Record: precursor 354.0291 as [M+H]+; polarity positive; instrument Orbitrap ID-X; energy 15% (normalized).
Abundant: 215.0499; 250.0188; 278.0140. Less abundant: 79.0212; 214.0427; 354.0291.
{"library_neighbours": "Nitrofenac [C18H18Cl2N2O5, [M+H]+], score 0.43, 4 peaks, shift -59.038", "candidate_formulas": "C16H13Cl2NO4 (-1.0 ppm), C9H13Cl2N7O2S (-2.9 ppm), C9H10Cl2FN7O3 (+3.4 ppm), C10H2F3N9O3 (-4.1 ppm), C15H10ClF2N3OS (+4.8 ppm); 63 CHNOPSFCl formulas within 5 ppm", "formula": "C16H13Cl2NO4", "precursor_ion": "C16H14Cl2NO4+", "rdbe": "10", "groups": "carboxylic acid; ester; aniline nitrogen; benzene ring; aryl chloride", "smiles": "O=C(O)COC(=O)Cc1ccccc1Nc1c(Cl)cccc1Cl", "name": "Aceclofenac"}
